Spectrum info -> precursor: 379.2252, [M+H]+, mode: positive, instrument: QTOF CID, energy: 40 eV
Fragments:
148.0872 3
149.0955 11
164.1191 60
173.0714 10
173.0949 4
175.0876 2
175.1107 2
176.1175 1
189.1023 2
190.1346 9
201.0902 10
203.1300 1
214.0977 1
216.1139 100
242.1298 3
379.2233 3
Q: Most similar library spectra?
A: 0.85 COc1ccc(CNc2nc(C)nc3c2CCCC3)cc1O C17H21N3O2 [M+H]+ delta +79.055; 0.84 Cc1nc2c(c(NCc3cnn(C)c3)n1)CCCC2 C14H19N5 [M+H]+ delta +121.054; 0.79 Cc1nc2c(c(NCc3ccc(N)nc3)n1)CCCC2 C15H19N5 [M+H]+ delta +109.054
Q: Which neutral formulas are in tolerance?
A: C13H28ClFN10 (+2.2 ppm), C21H26N6O (+2.9 ppm), C20H36ClFOS (+5.2 ppm), C20H33F3OS (-6.6 ppm); 44 CHNOPSFCl formulas within 10 ppm
Q: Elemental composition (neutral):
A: C21H26N6O
Q: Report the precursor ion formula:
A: C21H27N6O+
Q: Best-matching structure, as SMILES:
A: COc1ccc2nc(N3CCN(c4nccc(C(C)C)n4)CC3)c(C)nc2c1
